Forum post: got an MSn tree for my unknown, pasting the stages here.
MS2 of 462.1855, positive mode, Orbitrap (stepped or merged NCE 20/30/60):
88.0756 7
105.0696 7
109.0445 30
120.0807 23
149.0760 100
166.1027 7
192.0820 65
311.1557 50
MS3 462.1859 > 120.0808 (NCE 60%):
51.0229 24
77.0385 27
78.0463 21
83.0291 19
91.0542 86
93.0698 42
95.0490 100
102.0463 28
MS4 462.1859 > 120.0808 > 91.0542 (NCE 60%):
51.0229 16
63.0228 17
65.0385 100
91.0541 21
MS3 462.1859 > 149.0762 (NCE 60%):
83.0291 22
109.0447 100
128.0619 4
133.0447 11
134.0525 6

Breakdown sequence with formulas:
C23H29FN3O4S+ -(C15H19FN2O4S)-> C8H10N+ -(CH3N)-> C7H7+
C23H29FN3O4S+ -(C13H19N3O4S)-> C10H10F+
Adduct	[M+H]+
Formula	C23H28FN3O4S
Smiles	O=C(NCc1ccccc1CS(=O)(=O)N1CCOCC1)N1CCCC1c1ccc(F)cc1
